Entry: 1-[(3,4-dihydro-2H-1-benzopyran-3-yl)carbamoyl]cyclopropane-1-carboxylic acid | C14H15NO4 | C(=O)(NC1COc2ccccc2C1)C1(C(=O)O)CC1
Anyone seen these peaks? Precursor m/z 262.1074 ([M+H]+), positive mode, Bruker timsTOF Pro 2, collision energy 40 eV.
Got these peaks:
{77.040, 149},{79.055, 136},
{95.014, 218},{97.030, 49},
{103.055, 116},{105.071, 1000},
{107.050, 350},{113.024, 171},
{131.050, 103},{133.066, 811}
